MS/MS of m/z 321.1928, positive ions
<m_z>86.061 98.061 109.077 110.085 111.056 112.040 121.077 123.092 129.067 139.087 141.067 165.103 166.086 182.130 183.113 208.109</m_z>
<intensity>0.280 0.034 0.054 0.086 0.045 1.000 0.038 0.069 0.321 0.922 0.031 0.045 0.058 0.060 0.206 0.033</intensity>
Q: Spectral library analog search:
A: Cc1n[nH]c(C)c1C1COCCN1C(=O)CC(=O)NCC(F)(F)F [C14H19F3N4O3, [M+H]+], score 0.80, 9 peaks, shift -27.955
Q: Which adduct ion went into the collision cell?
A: [M+H]+
Q: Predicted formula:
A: C16H24N4O3
Q: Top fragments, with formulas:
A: 183.113 C9H15N2O2+, 139.087 C7H11N2O+, 129.067 C5H9N2O2+, 112.040 C5H6NO2+, 86.061 C4H8NO+
Q: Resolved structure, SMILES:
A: Cc1n[nH]c(C)c1C1COCCN1C(=O)CC(=O)NCC1CC1
Q: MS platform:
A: Bruker timsTOF Pro 2
Q: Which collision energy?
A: 40 eV
Q: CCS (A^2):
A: 174.0
